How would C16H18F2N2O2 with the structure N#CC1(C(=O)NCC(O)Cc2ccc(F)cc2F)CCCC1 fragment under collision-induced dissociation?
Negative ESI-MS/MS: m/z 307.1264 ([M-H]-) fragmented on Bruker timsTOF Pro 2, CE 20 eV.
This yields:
179.083 [100] C9H11N2O2-, 192.047 [65] C10H7FNO2-, 212.053 [48] C10H8F2NO2-, 307.127 [37] C16H17F2N2O2-, 127.037 [37] C7H5F2-, 289.116 [34] C16H15F2N2O-, 94.067 [29], 84.010 [29] C3H2NO2-, 164.052 [18] C9H7FNO-, 287.120 [13] C16H16FN2O2-, 194.043 [7] C10H6F2NO-, 174.036 [6] C10H5FNO-
Collision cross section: 171.2
